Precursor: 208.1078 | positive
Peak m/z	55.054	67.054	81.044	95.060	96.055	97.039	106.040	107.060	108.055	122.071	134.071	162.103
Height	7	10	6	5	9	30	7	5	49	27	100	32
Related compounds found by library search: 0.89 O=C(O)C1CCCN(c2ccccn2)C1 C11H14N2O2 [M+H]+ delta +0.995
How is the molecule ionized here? [M+H]+
Neutral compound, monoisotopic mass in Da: 207.1008
What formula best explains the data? C10H13N3O2
Substructure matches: carboxylic acid, piperidine, pyrimidine
Write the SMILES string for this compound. O=C(O)C1CCCN(c2ncccn2)C1
Instrument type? Orbitrap ID-X
CE: 60% (normalized)
